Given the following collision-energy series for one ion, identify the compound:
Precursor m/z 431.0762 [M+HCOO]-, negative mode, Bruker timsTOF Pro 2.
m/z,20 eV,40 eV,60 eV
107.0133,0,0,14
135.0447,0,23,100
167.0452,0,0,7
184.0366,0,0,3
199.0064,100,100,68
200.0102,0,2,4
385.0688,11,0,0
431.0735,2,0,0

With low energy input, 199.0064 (C8H7O4S-) is the prominent product ion; with high energy input, 135.0447 (C8H7O2-) is.
fragments	385.0688 C15H17N2O8S-, 199.0064 C8H7O4S-, 135.0447 C8H7O2-, 107.0133 C6H3O2-
formula	C15H18N2O8S
smiles	C(=O)(OCC(N)=O)C1CC(O)CN1S(=O)(=O)c1ccc2c(c1)OCCO2
